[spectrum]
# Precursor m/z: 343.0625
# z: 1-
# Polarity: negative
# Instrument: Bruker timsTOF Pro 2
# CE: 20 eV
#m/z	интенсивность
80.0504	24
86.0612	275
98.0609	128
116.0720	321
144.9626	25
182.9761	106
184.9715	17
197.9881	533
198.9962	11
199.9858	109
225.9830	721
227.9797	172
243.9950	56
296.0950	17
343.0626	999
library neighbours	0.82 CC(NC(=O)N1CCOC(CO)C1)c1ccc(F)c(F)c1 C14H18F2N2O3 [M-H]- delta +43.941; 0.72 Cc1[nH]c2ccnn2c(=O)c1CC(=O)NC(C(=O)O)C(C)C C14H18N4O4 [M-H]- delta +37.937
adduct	[M-H]-
candidate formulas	C14H10ClFN8 (-0.9 ppm), C15H18Cl2N2O3 (+1.0 ppm), C18H16O5S (-6.0 ppm), C12H15F3O8 (-6.2 ppm), C11H8N10O4 (-9.4 ppm); 116 CHNOPSFCl formulas within 10 ppm
formula	C15H18Cl2N2O3
smiles	O=C(NC1CCc2c1ccc(Cl)c2Cl)N1CCOC(CO)C1
